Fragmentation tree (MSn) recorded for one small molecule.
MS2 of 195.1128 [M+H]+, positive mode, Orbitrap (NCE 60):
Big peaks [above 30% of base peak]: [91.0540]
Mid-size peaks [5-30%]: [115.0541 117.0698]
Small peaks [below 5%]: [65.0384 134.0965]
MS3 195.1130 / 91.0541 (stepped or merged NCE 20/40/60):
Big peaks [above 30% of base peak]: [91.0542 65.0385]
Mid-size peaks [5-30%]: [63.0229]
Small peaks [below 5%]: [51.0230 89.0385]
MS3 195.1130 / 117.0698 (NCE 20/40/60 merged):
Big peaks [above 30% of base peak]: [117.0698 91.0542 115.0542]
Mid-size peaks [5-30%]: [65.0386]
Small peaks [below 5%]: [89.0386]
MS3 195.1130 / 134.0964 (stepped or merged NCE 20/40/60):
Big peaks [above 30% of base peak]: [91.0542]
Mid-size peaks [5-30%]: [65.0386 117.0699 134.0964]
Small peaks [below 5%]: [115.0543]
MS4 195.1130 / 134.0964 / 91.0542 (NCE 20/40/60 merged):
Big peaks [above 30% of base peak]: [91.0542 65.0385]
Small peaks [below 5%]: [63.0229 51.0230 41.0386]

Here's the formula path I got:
C10H15N2O2+, minus C3H8N2O2 gives C7H7+
C10H15N2O2+, minus CH6N2O2 gives C9H9+
C10H15N2O2+, minus CH3NO2 gives C9H12N+, minus C2H5N gives C7H7+
Which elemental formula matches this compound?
C10H14N2O2
Compound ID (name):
Solriamfetol
Which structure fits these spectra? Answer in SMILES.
NC(=O)OCC(N)Cc1ccccc1
